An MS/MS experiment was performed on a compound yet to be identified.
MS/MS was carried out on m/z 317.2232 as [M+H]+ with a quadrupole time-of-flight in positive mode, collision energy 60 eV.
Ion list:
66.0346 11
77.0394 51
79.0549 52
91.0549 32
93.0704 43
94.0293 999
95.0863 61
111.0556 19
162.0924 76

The [M+H]+ assignment implies a neutral mass of 317.2232 - 1.0073 = 316.2159 Da.
How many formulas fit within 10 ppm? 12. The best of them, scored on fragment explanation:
C12H28N8S +0.5 ppm, 100%
C19H28N2O2 +2.7 ppm, 100%
C14H29ClN6 +5.4 ppm, 94%
C12H25FN8O +7.6 ppm, 94%
C14H26F2N6 -8.8 ppm, 94%
No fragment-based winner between C19H28N2O2 and C12H28N8S; C19H28N2O2 is assigned (+2.7 ppm, RDBE 7).
Fragment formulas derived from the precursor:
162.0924 C10H12NO+, loss of C9H17NO
95.0863 C7H11+, loss of C12H18N2O2
94.0293 C5H4NO+, loss of C14H25NO
79.0549 C6H7+, loss of C13H22N2O2
77.0394 C6H5+, loss of C13H24N2O2
Interpreted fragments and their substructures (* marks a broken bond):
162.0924 *C(=O)c1cccn1C1CCCC1
94.0293 *C(=O)c1cccn1*
79.0549 *CC1(*)CCCC1
Solution: 1-cyclopentyl-N-{6-oxaspiro[4.5]decan-9-yl}-1H-pyrrole-2-carboxamide (C19H28N2O2), SMILES O=C(NC1CCOC2(CCCC2)C1)c1cccn1C1CCCC1.
